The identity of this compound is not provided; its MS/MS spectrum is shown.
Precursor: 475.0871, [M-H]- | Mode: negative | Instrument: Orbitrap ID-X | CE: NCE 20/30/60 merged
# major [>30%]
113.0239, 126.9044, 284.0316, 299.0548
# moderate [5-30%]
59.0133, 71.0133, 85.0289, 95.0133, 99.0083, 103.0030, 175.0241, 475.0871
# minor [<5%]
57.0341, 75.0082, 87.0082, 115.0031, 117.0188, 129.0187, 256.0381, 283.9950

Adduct [M-H]- -> M = 475.0871 + 1.0073 = 476.0944 Da
How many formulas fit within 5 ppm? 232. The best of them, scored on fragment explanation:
C21H15F3N4O6 0.0 ppm, 90%
C19H12N10O6 +0.5 ppm, 90%
C23H21FO8S +0.5 ppm, 90%
C22H20O12 -2.3 ppm, 89%
Coverage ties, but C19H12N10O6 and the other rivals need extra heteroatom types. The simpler C22H20O12 is right (-2.3 ppm; RDBE 13).
With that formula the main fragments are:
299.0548 C16H11O6-, loss of an anhydro-hexuronic acid (C6H8O6)
284.0316 C15H8O6-, loss of C7H11O6
175.0241 C6H7O6-, loss of C16H12O6; glucuronate minus water
113.0239 C5H5O3-, loss of C17H14O9; hexuronic-acid or hexose ring fragment
99.0083 C4H3O3-, loss of C18H16O9
95.0133 C5H3O2-, loss of C17H16O10
85.0289 C4H5O2-, loss of C18H14O10
71.0133 C3H3O2-, loss of C19H16O10
59.0133 C2H3O2-, loss of C20H16O10; acetate or sugar cross-ring ion
The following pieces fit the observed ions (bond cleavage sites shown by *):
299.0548 *Oc1cc(O)c2c(=O)cc(-c3ccc(OC)c(O)c3)oc2c1
284.0316 *Oc1cc(O)c2c(=O)cc(-c3ccc(O*)c(O)c3)oc2c1
175.0241 *C1OC(C(=O)O)C(O)C(O)C1O
Assign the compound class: Flavonoid glycosides
It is DiosMetin 7-O-beta-D-Glucuronide, C22H20O12; SMILES string COc1ccc(-c2cc(=O)c3c(O)cc(OC4OC(C(=O)O)C(O)C(O)C4O)cc3o2)cc1O.
Stereochemistry: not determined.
